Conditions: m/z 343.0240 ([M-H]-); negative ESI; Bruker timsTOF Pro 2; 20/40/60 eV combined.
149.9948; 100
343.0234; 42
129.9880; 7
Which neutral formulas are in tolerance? C13H11ClF2N4OS (+0.8 ppm), C16H10ClFN4S (+4.1 ppm), C18H5FN4O3 (-9.6 ppm), C10H13N6O2PS2 (+9.8 ppm); 142 CHNOPSFCl formulas within 10 ppm. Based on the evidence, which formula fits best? C13H11ClF2N4OS. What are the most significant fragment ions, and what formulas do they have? 149.9948 C3H2F2N3S-, 129.9880 C3HFN3S-. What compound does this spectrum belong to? 1-(5-chloro-2,3-dihydro-1H-inden-1-yl)-3-[5-(difluoromethyl)-1,3,4-thiadiazol-2-yl]urea. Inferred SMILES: C1Cc2cc(Cl)ccc2C1NC(=O)Nc1nnc(C(F)F)s1.
